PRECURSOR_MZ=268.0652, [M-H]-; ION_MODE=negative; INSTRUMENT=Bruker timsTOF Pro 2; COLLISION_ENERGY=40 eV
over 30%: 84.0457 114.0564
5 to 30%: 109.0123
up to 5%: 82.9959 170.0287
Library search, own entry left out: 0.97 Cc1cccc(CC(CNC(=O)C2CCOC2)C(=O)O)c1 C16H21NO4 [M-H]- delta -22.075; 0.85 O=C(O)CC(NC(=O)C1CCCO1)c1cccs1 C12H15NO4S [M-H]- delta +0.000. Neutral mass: 269.0722. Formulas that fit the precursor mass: C12H15NO4S (+1.1 ppm), C11H18Cl2FNO (-9.2 ppm), C8H8F5N5 (+9.3 ppm); 23 CHNOPSFCl formulas within 10 ppm. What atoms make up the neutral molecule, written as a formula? C12H15NO4S. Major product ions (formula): 114.0564 C5H8NO2-; 109.0123 C6H5S-; 84.0457 C4H6NO-. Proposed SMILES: O=C(O)CC(NC(=O)C1CCOC1)c1cccs1.
